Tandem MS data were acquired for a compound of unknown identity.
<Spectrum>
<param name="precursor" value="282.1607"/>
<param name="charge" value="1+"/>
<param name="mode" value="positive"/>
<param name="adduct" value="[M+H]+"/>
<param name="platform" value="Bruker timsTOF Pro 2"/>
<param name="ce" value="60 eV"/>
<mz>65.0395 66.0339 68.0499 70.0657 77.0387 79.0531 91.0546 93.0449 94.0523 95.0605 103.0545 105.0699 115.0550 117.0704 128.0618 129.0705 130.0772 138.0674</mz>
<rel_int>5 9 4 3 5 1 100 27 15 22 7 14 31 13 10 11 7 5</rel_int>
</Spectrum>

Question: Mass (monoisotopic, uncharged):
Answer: 281.1528
Question: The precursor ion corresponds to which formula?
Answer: C17H20N3O+
Question: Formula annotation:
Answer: C17H19N3O
Question: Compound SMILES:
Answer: Cc1cnc(C(=O)NC(Cc2ccccc2)C2CC2)cn1
